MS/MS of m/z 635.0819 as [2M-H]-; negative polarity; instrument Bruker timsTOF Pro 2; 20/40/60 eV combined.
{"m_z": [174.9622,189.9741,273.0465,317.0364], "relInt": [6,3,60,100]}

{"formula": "C12H15ClN2O4S", "rdbe": "6", "smiles": "O=C(O)CN1CCN(S(=O)(=O)c2ccc(Cl)cc2)CC1"}
